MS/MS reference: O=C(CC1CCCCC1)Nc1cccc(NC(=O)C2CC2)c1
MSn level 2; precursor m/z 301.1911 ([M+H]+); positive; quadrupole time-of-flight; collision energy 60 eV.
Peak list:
intense, over 30%: 109.0763 92.0495
moderate, 5 to 30%: 108.0683
faint, up to 5%: 65.0383 110.0603 69.0331 97.1012 134.0845 121.0769 82.0648 80.0491
CCS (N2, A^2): 180.5
